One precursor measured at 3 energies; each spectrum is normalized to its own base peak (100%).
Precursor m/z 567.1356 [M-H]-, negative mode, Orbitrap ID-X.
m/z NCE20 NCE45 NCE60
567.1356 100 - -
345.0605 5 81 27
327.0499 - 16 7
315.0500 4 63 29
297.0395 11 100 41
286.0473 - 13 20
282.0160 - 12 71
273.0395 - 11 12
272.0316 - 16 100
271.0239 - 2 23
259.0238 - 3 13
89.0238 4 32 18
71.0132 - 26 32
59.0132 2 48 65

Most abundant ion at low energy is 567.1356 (C25H27O15-); at high energy it is 272.0316 (C14H8O6-).
Fragment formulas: 345.0605 C17H13O8-; 327.0499 C17H11O7-; 315.0500 C16H11O7-; 297.0395 C16H9O6-; 286.0473 C15H10O6-; 282.0160 C15H6O6-; 273.0395 C14H9O6-; 272.0316 C14H8O6-
What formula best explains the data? C25H28O15
Structure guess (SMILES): COc1cc2c(=O)c3c(O)c(C4OC(CO)C(O)C(O)C4OC4OCC(O)(CO)C4O)c(O)cc3oc2cc1O
Compound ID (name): Polygalaxanthone XI
